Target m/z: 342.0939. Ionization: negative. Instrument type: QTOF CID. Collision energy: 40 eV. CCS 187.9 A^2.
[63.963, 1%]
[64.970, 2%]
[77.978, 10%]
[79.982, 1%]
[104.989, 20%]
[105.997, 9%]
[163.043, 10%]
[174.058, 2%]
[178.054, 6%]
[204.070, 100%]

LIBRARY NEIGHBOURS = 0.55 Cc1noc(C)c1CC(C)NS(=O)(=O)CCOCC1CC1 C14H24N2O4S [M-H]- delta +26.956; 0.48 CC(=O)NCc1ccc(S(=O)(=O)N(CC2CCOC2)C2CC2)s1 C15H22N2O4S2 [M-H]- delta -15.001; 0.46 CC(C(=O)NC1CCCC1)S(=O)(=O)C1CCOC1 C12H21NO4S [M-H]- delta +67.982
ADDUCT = [M-H]-
NEUTRAL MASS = 343.1009
FORMULA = C16H22ClNO3S
FRAGMENTS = 204.070 C8H14NO3S-; 178.054 C6H12NO3S-; 163.043 C6H11O3S-; 105.997 C2H4NO2S-; 104.989 C2H3NO2S-; 77.978 CH2O2S-
SMILES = O=S(=O)(CC1CCOCC1)NC1CC(c2ccc(Cl)cc2)C1
